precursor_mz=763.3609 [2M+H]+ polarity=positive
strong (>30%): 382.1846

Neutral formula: C18H22F3N5O. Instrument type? Bruker timsTOF Pro 2. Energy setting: 20 eV. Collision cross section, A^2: 274.2.
